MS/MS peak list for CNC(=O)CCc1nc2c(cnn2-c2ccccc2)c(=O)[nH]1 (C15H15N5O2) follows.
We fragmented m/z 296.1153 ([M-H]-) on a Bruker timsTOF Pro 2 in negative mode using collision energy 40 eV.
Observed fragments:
```
265.074 17 [C14H9N4O2-]
239.095 3 [C13H11N4O-]
237.078 100 [C13H9N4O-]
209.047 2 [C11H5N4O-]
184.051 2
141.046 56
117.045 3
65.016 2
```
CCS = 171.9
